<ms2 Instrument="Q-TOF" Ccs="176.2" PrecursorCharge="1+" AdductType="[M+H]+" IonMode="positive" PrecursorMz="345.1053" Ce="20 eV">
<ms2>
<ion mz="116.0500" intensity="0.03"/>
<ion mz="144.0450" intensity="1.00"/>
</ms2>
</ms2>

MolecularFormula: C18H14F2N2O3. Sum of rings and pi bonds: 12. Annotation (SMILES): COC(=O)C(NC(=O)c1cccc2[nH]ccc12)c1ccc(F)cc1F. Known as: methyl 2-(2,4-difluorophenyl)-2-[(1H-indol-4-yl)formamido]acetate.
